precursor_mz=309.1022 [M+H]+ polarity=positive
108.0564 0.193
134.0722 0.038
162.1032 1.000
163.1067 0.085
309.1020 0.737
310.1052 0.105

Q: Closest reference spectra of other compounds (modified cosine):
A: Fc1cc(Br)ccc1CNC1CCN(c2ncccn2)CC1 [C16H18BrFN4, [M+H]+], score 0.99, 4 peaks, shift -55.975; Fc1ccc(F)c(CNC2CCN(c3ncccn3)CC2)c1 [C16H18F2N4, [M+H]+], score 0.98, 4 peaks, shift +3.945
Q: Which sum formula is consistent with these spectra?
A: C13H16N4O3S
Q: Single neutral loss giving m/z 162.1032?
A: C4H5NO3S
Q: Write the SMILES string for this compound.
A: O=S(=O)(NC1CCN(c2ncccn2)CC1)c1ccco1
Q: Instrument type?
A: Bruker timsTOF Pro 2
Q: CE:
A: 20 eV
Q: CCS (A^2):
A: 161.1
